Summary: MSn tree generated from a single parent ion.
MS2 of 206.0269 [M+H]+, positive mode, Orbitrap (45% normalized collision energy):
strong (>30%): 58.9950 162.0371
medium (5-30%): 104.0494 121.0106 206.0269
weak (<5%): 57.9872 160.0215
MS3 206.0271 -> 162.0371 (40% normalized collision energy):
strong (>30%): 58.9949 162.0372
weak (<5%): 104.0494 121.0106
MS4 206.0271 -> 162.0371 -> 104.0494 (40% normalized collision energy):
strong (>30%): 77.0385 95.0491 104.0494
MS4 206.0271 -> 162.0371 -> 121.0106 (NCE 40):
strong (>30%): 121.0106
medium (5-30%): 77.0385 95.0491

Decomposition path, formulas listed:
C10H8NO2S+ -(CO2)-> C9H8NS+ -(C2H2S)-> C7H6N+
C10H8NO2S+ -(CO2)-> C9H8NS+ -(C2H3N)-> C7H5S+
formula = C10H7NO2S
smiles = O=C(O)c1cnc(-c2ccccc2)s1
